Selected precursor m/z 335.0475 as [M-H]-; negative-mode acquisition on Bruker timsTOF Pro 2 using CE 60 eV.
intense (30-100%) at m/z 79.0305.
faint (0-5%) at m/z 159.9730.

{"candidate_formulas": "C15H14Cl2N4O (+0.9 ppm), C14H16F3O2PS (-3.9 ppm), C16H8F4N2O2 (+7.7 ppm), C18H10ClFN4 (-9.0 ppm); 119 CHNOPSFCl formulas within 10 ppm", "formula": "C15H14Cl2N4O", "fragments": "79.0305 C4H3N2-", "smiles": "O=C(NC1CCN(c2ccc(Cl)cc2Cl)C1)c1ccnnc1"}
